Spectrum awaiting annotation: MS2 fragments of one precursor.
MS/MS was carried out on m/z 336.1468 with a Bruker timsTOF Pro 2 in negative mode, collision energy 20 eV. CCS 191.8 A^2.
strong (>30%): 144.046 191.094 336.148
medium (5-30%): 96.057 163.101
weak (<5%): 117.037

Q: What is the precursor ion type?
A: [M-H]-
Q: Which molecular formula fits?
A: C18H19N5O2
Q: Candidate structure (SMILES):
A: CCc1nc2n(n1)CCCC2NC(=O)c1cnc(-c2ccccc2)o1
